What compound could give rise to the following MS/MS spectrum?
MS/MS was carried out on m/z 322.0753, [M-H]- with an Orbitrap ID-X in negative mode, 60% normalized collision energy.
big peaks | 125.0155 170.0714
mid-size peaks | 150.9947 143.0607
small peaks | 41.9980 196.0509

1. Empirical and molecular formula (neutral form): C18H14ClN3O
2. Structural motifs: amide, benzene ring, pyrimidine, aryl chloride
3. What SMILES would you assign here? O=C(Cc1ccc(Cl)cc1)Nc1cnc(-c2ccccc2)nc1
